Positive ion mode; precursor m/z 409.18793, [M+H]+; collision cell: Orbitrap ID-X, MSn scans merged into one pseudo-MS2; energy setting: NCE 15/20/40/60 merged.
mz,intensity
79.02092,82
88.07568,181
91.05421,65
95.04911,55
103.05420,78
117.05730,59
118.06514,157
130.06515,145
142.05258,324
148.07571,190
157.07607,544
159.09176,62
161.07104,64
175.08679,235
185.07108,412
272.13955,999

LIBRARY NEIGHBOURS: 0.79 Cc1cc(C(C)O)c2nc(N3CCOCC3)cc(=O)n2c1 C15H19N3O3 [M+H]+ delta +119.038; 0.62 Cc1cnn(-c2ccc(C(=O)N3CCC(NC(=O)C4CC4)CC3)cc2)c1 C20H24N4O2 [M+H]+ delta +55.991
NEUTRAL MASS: 408.1798
FORMULA: C22H24N4O4
FRAGMENTS: 272.13955 C15H18N3O2+, 185.07108 C11H9N2O+, 157.07607 C10H9N2+, 148.07571 C9H10NO+, 142.05258 C9H6N2+
GROUPS: carboxylic acid, aniline nitrogen, benzene ring, pyridine, morpholine, pyrimidine
SMILES: Cc1cc(C(C)Nc2ccccc2C(=O)O)c2nc(N3CCOCC3)cc(=O)n2c1
